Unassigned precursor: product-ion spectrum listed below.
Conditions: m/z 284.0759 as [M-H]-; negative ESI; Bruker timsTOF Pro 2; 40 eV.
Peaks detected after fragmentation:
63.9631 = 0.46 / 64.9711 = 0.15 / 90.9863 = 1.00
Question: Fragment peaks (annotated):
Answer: 90.9863 C2H3O2S-, 64.9711 HO2S-, 63.9631 O2S-
Question: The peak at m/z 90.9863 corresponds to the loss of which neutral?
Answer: C11H12FNO
Question: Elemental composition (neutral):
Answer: C13H16FNO3S
Question: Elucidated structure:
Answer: Cc1cc(CNC(=O)C2CCS(=O)(=O)C2)ccc1F
